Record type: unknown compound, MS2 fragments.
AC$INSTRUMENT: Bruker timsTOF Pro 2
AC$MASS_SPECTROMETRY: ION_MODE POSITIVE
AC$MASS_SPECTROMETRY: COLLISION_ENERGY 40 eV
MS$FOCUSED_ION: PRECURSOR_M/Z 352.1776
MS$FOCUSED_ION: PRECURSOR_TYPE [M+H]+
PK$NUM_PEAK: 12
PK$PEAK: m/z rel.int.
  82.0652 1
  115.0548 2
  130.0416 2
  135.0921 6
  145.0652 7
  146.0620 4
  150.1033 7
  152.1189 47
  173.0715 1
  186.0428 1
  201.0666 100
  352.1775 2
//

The [M+H]+ assignment implies a neutral mass of 352.1776 - 1.0073 = 351.1703 Da.
Candidate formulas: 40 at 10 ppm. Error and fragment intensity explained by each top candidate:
C16H22FN5O3 -1.0 ppm, 100%
C19H21N5O2 +2.3 ppm, 100%
C17H26N3O3P -2.4 ppm, 100%
C14H22ClN9 +4.7 ppm, 100%
Candidates C19H21N5O2 and C14H22ClN9 share identical fragment coverage; final call C19H21N5O2 (+2.3 ppm, RDBE 12).
My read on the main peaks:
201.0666 C11H9N2O2+, loss of C8H13N3
152.1189 C8H14N3+, loss of C11H8N2O2
150.1033 C8H12N3+, loss of C11H10N2O2
135.0921 C8H11N2+, loss of C11H11N3O2
Bond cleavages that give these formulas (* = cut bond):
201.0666 *C(=O)c1cc(-c2cccc(OC)c2)n[nH]1
152.1189 *N1CCC(c2ncc[nH]2)CC1
150.1033 *N1CCC(c2ncc[nH]2)CC1
135.0921 *CCC(CC*)c1ncc[nH]1
Everything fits COc1cccc(-c2cc(C(=O)N3CCC(c4ncc[nH]4)CC3)[nH]n2)c1, a C19H21N5O2 molecule.
